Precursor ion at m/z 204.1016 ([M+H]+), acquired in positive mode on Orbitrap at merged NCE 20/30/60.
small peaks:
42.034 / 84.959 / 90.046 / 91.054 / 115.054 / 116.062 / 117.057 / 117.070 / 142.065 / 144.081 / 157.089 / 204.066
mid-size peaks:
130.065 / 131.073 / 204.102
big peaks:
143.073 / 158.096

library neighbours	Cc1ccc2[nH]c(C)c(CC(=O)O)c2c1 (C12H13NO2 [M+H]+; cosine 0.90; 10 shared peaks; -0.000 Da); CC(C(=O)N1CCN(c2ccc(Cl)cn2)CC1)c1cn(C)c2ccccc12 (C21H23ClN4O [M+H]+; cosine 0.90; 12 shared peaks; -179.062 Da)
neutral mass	203.0946
candidate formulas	C12H13NO2 (-1.5 ppm), C7H14ClN5 (+2.7 ppm), C7H13F4NO (+4.9 ppm); 4 CHNOPSFCl formulas within 5 ppm
formula	C12H13NO2
diagnostic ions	130.065 = indolylmethyl (quinolinium)
smiles	CC(C(=O)O)c1cn(C)c2ccccc12
name	2-(1-methyl-1H-indol-3-yl)propanoic acid
